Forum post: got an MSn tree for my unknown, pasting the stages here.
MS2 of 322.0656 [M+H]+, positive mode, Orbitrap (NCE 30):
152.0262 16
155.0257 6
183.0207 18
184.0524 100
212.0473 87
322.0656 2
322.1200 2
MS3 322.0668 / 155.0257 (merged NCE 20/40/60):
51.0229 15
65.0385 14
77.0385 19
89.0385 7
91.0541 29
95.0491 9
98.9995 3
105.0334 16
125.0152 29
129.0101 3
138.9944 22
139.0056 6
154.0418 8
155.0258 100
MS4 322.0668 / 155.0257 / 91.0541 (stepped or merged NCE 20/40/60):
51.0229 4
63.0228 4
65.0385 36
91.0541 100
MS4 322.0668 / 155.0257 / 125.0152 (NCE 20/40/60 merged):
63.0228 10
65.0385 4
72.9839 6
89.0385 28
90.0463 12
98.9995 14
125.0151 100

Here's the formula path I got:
C16H17ClNO2S+, minus C8H9NOS gives C8H8ClO+, minus CHClO gives C7H7+
C16H17ClNO2S+, minus C8H9NOS gives C8H8ClO+, minus CH2O gives C7H6Cl+
{"formula": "C16H16ClNO2S", "class": "Organic acids and derivatives > Carboxylic acids and derivatives > Amino acids, peptides, and analogues", "smiles": "COC(=O)C(c1ccccc1Cl)N1CCc2ccsc2C1"}
